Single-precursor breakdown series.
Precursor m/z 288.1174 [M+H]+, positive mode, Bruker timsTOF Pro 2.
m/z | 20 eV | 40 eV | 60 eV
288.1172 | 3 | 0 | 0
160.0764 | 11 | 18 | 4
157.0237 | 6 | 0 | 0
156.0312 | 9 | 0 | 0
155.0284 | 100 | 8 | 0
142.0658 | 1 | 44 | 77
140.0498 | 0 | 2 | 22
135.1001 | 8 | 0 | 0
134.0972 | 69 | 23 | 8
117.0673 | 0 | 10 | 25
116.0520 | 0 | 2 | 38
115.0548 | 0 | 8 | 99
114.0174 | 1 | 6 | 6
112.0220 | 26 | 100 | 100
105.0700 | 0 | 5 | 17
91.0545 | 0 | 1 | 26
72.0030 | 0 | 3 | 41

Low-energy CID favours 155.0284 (C6H7N2OS+), whereas high-energy CID favours 112.0220 (C5H6NS+).
Elemental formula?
C15H17N3OS
Elucidated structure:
Cc1csc(CNC(=O)N2CCc3ccccc3C2)n1
